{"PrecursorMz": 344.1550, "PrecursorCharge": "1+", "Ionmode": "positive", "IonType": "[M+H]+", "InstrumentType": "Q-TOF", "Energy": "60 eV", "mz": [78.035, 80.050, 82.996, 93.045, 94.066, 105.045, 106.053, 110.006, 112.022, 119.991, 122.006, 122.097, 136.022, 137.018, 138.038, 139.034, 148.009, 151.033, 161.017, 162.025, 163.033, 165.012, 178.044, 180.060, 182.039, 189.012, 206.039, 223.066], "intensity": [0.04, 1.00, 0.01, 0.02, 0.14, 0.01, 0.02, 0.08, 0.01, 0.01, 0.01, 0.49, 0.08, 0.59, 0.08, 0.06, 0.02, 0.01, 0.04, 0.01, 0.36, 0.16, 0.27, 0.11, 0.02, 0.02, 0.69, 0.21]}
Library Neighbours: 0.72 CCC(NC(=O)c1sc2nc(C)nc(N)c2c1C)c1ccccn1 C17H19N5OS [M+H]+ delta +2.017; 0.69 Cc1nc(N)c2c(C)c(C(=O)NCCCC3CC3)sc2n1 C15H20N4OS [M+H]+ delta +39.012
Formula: C17H21N5OS
Smiles: CCCn1ccc(CNC(=O)c2sc3nc(C)nc(N)c3c2C)c1
